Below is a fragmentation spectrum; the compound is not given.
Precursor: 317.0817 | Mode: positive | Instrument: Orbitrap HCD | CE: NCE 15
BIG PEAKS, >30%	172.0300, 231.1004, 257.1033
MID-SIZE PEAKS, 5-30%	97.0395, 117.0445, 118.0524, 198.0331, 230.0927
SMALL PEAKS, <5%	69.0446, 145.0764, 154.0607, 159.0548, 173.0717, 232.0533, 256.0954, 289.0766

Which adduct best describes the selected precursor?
[M+H]+
What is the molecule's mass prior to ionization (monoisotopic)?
316.0742
Ion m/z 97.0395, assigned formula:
C4H5N2O+
Neutral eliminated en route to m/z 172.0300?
C7H5N4
Molecular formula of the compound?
C13H12N6O2S
What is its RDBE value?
11
Contained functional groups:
benzene ring, pyrimidine
What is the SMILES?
Cn1c(=O)cc(Sc2nnnn2-c2ccccc2)n(C)c1=O
